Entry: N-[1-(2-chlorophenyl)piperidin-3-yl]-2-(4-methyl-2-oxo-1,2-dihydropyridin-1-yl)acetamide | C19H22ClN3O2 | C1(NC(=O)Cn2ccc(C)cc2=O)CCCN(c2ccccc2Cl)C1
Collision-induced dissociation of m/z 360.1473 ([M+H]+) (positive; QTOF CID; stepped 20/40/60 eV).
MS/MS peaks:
360.1479 5 / 211.1001 5 / 194.0735 7 / 150.0555 100 / 138.0109 2 / 122.0604 40 / 94.0656 32 / 93.0572 2 / 92.0499 8
CCS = 183.3
